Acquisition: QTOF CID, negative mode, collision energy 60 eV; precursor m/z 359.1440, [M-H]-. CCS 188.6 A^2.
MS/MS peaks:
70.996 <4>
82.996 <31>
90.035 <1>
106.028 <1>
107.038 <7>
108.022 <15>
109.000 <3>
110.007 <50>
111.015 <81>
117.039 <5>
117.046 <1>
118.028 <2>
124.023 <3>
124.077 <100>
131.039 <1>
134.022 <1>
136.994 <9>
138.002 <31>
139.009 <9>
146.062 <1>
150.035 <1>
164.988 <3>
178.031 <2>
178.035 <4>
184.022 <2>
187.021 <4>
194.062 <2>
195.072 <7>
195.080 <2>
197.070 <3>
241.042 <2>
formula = C19H24N2O3S
smiles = COc1ccccc1N(C)C(=O)c1sc(NC(=O)C(C)(C)C)cc1C
name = 5-(2,2-dimethylpropanamido)-N-(2-methoxyphenyl)-N,3-dimethylthiophene-2-carboxamide
